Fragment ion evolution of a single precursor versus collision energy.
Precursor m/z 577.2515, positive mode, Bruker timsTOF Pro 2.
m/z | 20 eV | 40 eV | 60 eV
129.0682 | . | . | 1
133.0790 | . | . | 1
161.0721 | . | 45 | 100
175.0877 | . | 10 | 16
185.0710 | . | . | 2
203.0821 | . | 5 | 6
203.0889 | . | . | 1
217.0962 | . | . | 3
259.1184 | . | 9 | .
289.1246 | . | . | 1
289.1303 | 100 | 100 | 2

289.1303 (C14H17N4O3+) is most intense at low collision energy but is overtaken by 161.0721 (C9H9N2O+) at high collision energy.
- Which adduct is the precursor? [2M+H]+
- Note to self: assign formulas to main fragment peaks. 289.1303 C14H17N4O3+, 175.0877 C10H11N2O+, 161.0721 C9H9N2O+
- What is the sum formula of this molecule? C14H16N4O3
- Inferred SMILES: COCc1noc(CCc2c(C)[nH]c(=O)c(C#N)c2C)n1
